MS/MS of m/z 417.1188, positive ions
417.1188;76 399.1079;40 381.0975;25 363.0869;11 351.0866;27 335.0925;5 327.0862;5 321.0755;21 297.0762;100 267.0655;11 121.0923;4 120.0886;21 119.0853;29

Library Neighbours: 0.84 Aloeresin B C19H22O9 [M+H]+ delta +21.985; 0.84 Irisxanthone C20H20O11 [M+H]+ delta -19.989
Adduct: [M+H]+
Formula: C21H20O9
Class: Isoflavonoids / Isoflavonoid C-glycosides
Np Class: Shikimates and Phenylpropanoids / Isoflavonoids
Name: Puerarin
Smiles: O=c1c(-c2ccc(O)cc2)coc2c(C3OC(CO)C(O)C(O)C3O)c(O)ccc12
Main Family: Fabaceae
Instrument: Orbitrap ID-X
Collision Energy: NCE 20
